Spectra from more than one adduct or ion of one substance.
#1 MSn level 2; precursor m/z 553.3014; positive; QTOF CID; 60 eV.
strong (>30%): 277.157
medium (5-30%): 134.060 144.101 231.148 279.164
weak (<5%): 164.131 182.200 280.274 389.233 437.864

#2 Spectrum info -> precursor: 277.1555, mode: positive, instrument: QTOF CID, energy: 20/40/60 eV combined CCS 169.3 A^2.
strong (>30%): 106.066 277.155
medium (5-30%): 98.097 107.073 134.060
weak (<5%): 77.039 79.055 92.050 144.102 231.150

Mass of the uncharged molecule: 276.1471 from 553.3014 as [2M+H]+; 276.1482 from 277.1555 as [M+H]+.
1. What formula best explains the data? C15H20N2O3
2. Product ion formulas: from the [M+H]+ precursor, 134.060 C8H8NO+; 107.073 C7H9N+; 106.066 C7H8N+; 98.097 C6H12N+; 77.039 C6H5+
3. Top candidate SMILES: Cc1ccncc1CC(=O)N1CCC(C)(C(=O)O)CC1
